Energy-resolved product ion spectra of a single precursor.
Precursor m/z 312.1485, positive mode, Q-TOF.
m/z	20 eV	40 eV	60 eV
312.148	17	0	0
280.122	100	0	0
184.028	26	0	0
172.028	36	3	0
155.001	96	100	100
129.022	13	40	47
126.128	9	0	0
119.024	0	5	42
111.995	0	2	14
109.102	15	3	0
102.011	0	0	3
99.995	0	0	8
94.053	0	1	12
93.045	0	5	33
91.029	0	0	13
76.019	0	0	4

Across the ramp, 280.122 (C14H19ClN3O+) is the base peak at the low end and 155.001 (C6H4ClN2O+) at the high end.
Fragmented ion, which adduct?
[M+H]+
Determine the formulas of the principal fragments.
280.122 C14H19ClN3O+; 184.028 C7H7ClN3O+; 172.028 C6H7ClN3O+; 155.001 C6H4ClN2O+; 129.022 C5H6ClN2+; 119.024 C6H3N2O+; 111.995 C5H3ClN+; 109.102 C8H13+
What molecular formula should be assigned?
C15H22ClN3O2
Molecular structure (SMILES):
COC1CCC(CCNC(=O)Nc2cncc(Cl)c2)CC1
